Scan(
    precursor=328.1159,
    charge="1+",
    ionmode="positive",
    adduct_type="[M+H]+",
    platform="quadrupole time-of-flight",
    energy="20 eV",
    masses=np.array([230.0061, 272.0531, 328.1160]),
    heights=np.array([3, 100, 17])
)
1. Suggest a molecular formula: C14H21N3O2S2
2. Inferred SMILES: CCCn1c(SC(C)CC)nc2cc(S(N)(=O)=O)ccc21
